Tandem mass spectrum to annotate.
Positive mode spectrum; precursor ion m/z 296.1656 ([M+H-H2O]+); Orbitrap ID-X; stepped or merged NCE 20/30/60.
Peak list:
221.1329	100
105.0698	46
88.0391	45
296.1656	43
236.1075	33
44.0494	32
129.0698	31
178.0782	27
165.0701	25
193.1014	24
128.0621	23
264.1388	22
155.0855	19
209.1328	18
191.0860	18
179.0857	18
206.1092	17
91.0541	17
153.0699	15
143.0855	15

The [M+H-H2O]+ assignment implies a neutral mass of 296.1656 + 17.0033 = 313.1689 Da.
Formula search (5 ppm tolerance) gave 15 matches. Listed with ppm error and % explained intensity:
C16H24FNO4 -0.2 ppm, 61%
C10H25FN5O3P +3.1 ppm, 78%
C19H23NO3 +3.5 ppm, 100%
C9H21F2N7O3 +4.8 ppm, 83%
Formula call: C19H23NO3 | +3.5 ppm | RDBE 9
Interpreting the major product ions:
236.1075 C16H14NO+, loss of C3H8O
221.1329 C17H17+, loss of C2H5NO2
105.0698 C8H9+, loss of C11H13NO2
88.0391 C3H6NO2+, loss of C16H16
44.0494 C2H6N+, loss of C17H16O2
Class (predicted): Organoheterocyclic compounds / Indoles and derivatives
Top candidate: Mavoglurant, C19H23NO3, SMILES COC(=O)N1CCC2C1CCCC2(O)C#Cc1cccc(C)c1
